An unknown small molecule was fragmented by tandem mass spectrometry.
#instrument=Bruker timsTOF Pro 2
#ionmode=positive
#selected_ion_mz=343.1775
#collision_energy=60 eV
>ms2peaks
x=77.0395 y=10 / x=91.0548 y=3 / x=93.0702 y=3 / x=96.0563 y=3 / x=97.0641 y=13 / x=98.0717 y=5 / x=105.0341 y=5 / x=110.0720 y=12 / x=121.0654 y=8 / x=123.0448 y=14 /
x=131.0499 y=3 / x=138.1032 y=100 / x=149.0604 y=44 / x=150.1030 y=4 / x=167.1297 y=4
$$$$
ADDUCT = [M+H]+
PRECURSOR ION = C18H23N4O3+
FRAGMENTS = 149.0604 C9H9O2+, 138.1032 C7H12N3+, 123.0448 C7H7O2+, 110.0720 C5H8N3+, 97.0641 C6H9O+
DIAGNOSTIC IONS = 77.0395 = phenyl
FORMULA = C18H22N4O3
GROUPS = amide, benzene ring, piperidine
SMILES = c1cc(CC(=O)N2CCCC(c3nncn3C)C2)cc2c1OCCO2
